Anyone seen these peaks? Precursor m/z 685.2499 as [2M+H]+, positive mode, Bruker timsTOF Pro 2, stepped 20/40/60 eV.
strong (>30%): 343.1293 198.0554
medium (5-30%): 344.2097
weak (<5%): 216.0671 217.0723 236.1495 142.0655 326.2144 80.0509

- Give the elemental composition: C18H18N2O5
- Structure, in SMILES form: O=C(O)CC1COCCN1C(=O)c1ccc(Oc2cccnc2)cc1
- Which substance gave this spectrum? 2-{4-[4-(pyridin-3-yloxy)benzoyl]morpholin-3-yl}acetic acid
